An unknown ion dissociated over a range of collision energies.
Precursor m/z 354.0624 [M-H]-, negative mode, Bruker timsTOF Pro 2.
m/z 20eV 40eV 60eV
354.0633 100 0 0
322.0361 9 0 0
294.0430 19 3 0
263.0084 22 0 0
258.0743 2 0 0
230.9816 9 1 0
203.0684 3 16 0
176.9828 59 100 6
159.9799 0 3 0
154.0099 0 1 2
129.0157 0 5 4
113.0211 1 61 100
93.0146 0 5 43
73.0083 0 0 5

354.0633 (C16H14F2NO4S-) dominates at low energy and 113.0211 (C6H3F2-) at high energy.
FRAGMENTS	294.0430 C14H10F2NO2S-; 263.0084 C9H7F2NO4S-; 176.9828 C6H3F2O2S-; 113.0211 C6H3F2-; 93.0146 C6H2F-
FORMULA	C16H15F2NO4S
SMILES	COC(=O)C(Cc1ccccc1)NS(=O)(=O)c1cc(F)cc(F)c1
NAME	methyl (2S)-2-(3,5-difluorobenzenesulfonamido)-3-phenylpropanoate
